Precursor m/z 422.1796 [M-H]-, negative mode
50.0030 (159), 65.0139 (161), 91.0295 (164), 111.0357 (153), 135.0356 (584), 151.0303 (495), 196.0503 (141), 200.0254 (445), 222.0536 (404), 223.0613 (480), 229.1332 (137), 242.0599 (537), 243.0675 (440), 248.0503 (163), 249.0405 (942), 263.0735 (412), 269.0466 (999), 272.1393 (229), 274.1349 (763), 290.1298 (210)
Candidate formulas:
C15H27F2N7O3S (+1.1 ppm), C13H29F3N5O5P (+2.4 ppm), C22H27F2NO5 (+2.7 ppm), C20H24F3N5O2 (-3.2 ppm), C21H28F2N3O2P (-4.4 ppm); 55 CHNOPSFCl formulas within 5 ppm
Best-fit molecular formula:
C20H24F3N5O2
Propose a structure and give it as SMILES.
C1CCCC(C)N1CC(=O)Nc1ccc(F)c(NC(=O)c2cnn(C)c2C(F)F)c1
Which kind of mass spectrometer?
Orbitrap ID-X
Collision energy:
NCE 60
